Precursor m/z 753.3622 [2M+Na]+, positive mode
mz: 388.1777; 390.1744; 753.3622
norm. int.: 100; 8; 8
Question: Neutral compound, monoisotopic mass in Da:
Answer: 365.1870
Question: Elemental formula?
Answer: C19H28ClN3O2
Question: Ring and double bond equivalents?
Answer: 7
Question: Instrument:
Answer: Bruker timsTOF Pro 2
Question: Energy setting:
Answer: 20 eV
Question: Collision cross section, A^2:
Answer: 269.9
